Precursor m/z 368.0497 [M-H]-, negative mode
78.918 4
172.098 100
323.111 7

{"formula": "C16H20BrNO4", "precursor_ion": "C16H19BrNO4-", "fragments": "172.098 C8H14NO3-; 78.918 Br-", "smiles": "O=C(O)CCN(C(=O)Cc1ccc(Br)cc1)C1CCOCC1", "instrument": "Bruker timsTOF Pro 2", "collision_energy": "20/40/60 eV combined", "ccs": "185.0"}
